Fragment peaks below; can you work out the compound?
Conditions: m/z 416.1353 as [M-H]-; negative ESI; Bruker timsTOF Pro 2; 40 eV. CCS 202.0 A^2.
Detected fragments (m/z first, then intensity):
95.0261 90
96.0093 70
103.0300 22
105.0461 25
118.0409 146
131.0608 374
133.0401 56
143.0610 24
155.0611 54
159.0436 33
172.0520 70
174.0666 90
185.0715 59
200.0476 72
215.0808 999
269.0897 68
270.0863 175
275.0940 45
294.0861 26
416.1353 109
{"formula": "C20H18F3N5O2", "groups": "amide, tertiary amine, benzene ring, pyridine, trifluoromethyl", "smiles": "O=C(CCc1nc(-c2ccccn2)no1)Nc1cccc2c1CN(CC(F)(F)F)C2"}
